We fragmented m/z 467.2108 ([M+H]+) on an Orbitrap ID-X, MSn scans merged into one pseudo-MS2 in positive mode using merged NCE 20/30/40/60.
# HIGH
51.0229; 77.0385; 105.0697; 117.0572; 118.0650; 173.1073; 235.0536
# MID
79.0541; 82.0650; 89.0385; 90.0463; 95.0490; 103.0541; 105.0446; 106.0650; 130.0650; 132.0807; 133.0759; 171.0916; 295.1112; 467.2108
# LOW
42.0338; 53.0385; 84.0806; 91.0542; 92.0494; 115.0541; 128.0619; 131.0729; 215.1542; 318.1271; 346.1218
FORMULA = C25H30N4O3S
SMILES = Cc1nn(-c2ccccc2)c(C)c1S(=O)(=O)N1CCC(C(=O)NCCc2ccccc2)CC1
NAME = 1-[(3,5-dimethyl-1-phenyl-1H-pyrazol-4-yl)sulfonyl]-N-(2-phenylethyl)piperidine-4-carboxamide
